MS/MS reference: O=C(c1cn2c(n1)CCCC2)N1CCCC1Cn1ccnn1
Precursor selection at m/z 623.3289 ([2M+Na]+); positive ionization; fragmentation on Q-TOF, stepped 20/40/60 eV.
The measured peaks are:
# s, >30%
323.159 [C15H20N6NaO+]
# m, 5-30%
254.127 [C13H17N3NaO+]
# w, <5%
158.082
CCS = 240.6
